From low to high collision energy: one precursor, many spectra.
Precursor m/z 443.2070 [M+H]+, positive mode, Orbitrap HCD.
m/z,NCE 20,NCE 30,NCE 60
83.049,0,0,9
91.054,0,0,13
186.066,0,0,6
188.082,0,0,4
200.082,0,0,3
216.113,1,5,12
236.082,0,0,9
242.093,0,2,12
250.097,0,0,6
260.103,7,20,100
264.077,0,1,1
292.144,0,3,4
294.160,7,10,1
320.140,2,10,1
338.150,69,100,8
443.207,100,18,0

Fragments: 338.150 C19H20N3O3+; 320.140 C19H18N3O2+; 294.160 C18H20N3O+; 242.093 C13H12N3O2+; 216.113 C12H14N3O+; 91.054 C7H7+
Formula: C26H26N4O3
Smiles: COc1cccc(NC(=O)c2cnn3c2NC2=C(C(=O)CC(C)(C)C2)C3c2ccccc2)c1
